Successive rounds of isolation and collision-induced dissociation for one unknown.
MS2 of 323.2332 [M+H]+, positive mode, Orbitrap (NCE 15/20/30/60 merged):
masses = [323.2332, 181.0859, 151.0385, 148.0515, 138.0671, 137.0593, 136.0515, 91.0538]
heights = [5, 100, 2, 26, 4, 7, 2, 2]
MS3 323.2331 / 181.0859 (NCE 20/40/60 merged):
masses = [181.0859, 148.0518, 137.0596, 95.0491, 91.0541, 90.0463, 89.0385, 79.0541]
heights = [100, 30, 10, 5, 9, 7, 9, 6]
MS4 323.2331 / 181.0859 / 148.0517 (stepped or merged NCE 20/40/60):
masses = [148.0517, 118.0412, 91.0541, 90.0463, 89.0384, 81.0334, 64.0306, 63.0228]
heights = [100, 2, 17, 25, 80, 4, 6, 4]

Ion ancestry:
C18H31N2O3+, minus C8H18N2 gives C10H13O3+, minus CH5O gives C9H8O2+
{"formula": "C18H30N2O3", "smiles": "CCC(C)N1CCN(Cc2cc(OC)c(OC)c(OC)c2)CC1", "name": "1-(butan-2-yl)-4-(3,4,5-trimethoxybenzyl)piperazine"}
